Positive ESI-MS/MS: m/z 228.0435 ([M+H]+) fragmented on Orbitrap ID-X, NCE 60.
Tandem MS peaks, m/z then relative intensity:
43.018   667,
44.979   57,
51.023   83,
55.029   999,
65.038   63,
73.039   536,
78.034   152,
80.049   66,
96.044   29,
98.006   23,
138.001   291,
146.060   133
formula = C8H9N3O3S
smiles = NNC(=O)CSc1ccccc1[N+](=O)[O-]
